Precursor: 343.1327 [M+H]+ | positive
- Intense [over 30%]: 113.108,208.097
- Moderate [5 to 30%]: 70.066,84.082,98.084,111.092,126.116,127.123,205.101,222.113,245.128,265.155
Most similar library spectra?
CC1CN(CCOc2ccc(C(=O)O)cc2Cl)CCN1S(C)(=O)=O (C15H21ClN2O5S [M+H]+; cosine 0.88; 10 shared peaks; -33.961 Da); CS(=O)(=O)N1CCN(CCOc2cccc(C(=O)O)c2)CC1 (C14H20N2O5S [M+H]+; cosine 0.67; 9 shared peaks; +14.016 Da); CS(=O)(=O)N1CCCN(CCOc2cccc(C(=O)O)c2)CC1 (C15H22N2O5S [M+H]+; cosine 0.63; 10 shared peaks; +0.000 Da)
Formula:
C15H22N2O5S
Fragment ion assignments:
265.155 C14H21N2O3+, 245.128 C14H17N2O2+, 222.113 C12H16NO3+, 208.097 C11H14NO3+, 205.101 C8H17N2O2S+, 127.123 C7H15N2+, 113.108 C6H13N2+, 98.084 C5H10N2+
Predicted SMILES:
C1CN(S(C)(=O)=O)C(C)CN1CCOc1cccc(C(=O)O)c1
Chemical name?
3-{2-[(3R)-4-methanesulfonyl-3-methylpiperazin-1-yl]ethoxy}benzoic acid
MS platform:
Bruker timsTOF Pro 2
Which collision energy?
40 eV
Collision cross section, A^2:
181.3
